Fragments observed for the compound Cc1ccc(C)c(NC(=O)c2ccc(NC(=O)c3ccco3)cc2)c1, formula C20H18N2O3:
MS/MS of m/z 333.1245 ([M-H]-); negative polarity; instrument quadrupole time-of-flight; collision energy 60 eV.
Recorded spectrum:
tall (over 30%) | 67.019 [C4H3O-], 118.031 [C7H4NO-], 120.081 [C8H10N-]
medium (5 to 30%) | 92.051 [C6H6N-], 92.057, 92.999 [C5HO2-], 131.036 [C8H5NO-], 146.062 [C9H8NO-]
CCS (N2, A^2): 192.6
